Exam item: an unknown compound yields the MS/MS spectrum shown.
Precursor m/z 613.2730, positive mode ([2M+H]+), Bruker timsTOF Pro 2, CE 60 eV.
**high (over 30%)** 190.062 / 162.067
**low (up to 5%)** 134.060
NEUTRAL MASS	306.1328
PRECURSOR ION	C28H37N8O8+
FRAGMENTS	190.062 C9H8N3O2+, 162.067 C8H8N3O+
FORMULA	C14H18N4O4
RDBE	8
GROUPS	carboxylic acid; amide; pyrazole; pyrimidine
NAME	(2R)-3-methyl-2-(2-{5-methyl-7-oxo-4H,7H-pyrazolo[1,5-a]pyrimidin-6-yl}acetamido)butanoic acid
SMILES	O=C(Cc1c(C)[nH]c2ccnn2c1=O)NC(C(=O)O)C(C)C
